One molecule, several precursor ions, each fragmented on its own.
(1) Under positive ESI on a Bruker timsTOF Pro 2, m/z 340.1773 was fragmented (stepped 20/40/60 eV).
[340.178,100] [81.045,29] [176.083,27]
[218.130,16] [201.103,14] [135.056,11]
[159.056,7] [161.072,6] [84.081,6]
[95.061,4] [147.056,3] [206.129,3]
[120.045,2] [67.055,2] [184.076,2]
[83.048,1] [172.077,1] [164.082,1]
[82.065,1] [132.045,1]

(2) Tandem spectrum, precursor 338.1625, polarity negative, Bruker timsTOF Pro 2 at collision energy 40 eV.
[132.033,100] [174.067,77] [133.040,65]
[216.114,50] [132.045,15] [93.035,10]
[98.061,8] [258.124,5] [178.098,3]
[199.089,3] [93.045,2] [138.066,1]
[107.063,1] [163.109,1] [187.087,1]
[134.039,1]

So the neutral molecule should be 339.1700 from 340.1773 as [M+H]+; 339.1698 from 338.1625 as [M-H]-.
- MolecularFormula: C18H21N5O2
- Which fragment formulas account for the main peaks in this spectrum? from the [M-H]- precursor, 216.114 C12H14N3O-, 174.067 C9H8N3O-, 133.040 C7H5N2O-, 132.045 C8H6NO-, 93.035 C6H5O-
- Connectivity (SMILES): CC1CC(NC(=O)CCc2cn[nH]c2)CN1c1nc2ccccc2o1
